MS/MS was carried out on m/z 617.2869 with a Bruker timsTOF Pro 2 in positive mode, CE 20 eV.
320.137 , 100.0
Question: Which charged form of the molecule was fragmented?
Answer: [2M+Na]+
Question: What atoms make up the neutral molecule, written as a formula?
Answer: C17H19N3O2
Question: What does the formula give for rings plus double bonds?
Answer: 10
